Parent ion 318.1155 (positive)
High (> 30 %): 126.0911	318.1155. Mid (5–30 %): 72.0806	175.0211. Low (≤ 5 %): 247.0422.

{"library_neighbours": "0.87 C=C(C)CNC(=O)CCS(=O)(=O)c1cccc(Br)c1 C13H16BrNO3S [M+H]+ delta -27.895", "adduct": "[M+H]+", "candidate_formulas": "C17H19NO3S (-1.1 ppm), C8H21FN5O3PS (-1.4 ppm), C10H13F6N5 (+2.2 ppm), C10H16FN7O2S (+3.8 ppm), C14H20FNO4S (-4.7 ppm); 24 CHNOPSFCl formulas within 5 ppm", "formula": "C17H19NO3S", "neutral_losses": "C4H9N (pyrrolidine) to 247.0422", "smiles": "O=C(CCS(=O)(=O)c1ccc2ccccc2c1)N1CCCC1", "instrument": "Orbitrap ID-X", "collision_energy": "20% (normalized)"}
